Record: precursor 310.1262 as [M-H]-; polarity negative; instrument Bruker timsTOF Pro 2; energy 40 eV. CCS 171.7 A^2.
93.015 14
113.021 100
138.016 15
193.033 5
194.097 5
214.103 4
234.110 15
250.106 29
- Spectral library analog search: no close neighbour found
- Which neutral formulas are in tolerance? C16H19F2NO3 (+0.6 ppm), C10H20F2N5O2P (+3.9 ppm), C9H22N5O5P (-7.6 ppm); 28 CHNOPSFCl formulas within 10 ppm
- Determine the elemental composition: C16H19F2NO3
- Main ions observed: 250.106 C14H14F2NO-, 234.110 C14H14F2N-, 138.016 C7H2F2N-, 113.021 C6H3F2-, 93.015 C6H2F-
- Can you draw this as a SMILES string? COC(=O)C1(NC(=O)c2ccc(F)c(F)c2)CCC(C)CC1
